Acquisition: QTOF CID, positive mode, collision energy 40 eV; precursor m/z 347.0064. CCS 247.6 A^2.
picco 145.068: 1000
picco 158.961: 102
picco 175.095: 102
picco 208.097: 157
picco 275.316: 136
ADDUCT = [M+H]+
FORMULA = C12H15BrN2O3S
SMILES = C=CCNC(=O)CNS(=O)(=O)c1ccc(Br)cc1C
